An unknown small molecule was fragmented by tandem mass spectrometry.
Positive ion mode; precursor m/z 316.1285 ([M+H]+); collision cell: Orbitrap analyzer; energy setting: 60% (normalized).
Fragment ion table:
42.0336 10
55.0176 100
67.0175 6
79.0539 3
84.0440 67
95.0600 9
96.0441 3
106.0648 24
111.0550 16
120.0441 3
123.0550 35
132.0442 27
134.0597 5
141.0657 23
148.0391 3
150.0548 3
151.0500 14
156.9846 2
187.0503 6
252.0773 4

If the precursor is [M+H]+, then M = 316.1285 - 1.0073 = 315.1212 Da.
Within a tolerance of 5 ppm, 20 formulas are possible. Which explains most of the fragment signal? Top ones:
C11H18ClN7O2 +0.5 ppm, 98%
C10H18N7O3P +1.1 ppm, 98%
C16H17N3O4 -2.2 ppm, 99%
C9H17N9O2S -4.3 ppm, 99%
Tie-break: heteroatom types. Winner C16H17N3O4 (-2.2 ppm, RDBE 10); runner-up C9H17N9O2S needs more element kinds.
The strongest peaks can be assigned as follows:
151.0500 C7H7N2O2+, loss of C9H11NO2
134.0597 C8H8NO+, loss of C8H10N2O3
132.0442 C8H6NO+, loss of C8H12N2O3
123.0550 C6H7N2O+, loss of C10H11NO3
111.0550 C5H7N2O+, loss of C11H11NO3
106.0648 C7H8N+, loss of C9H10N2O4
95.0600 C5H7N2+, loss of C11H11NO4
55.0176 C3H3O+, loss of C13H15N3O3
42.0336 C2H4N+, loss of C14H14N2O4
Fragment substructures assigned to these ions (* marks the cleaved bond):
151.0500 *C(=O)Cn1cnc(C)cc1=O
134.0597 *CC(=O)Nc1ccccc1*
132.0442 *CC(=O)Nc1ccccc1*
123.0550 *Cn1cnc(C)cc1=O
The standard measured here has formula C16H17N3O4 and structure CCOC(=O)c1ccccc1NC(=O)Cn1cnc(C)cc1=O.
